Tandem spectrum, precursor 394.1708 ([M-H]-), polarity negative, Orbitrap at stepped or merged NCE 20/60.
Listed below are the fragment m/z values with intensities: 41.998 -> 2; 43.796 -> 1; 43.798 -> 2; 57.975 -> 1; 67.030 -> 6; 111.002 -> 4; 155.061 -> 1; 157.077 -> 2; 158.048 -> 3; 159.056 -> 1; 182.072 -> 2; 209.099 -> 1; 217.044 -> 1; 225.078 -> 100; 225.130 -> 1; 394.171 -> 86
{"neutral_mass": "395.1780", "fragments": "111.002 C4H3N2S-; 67.030 C3H3N2-", "diagnostic_ions": "41.998 = cyanate", "formula": "C21H25N5OS", "rdbe": "12", "groups": "amide; tertiary amine; benzene ring; piperidine; imidazole; thiazole", "smiles": "CC1CCCN(Cc2csc(NC(=O)c3cccc(Cn4ccnc4)c3)n2)C1"}
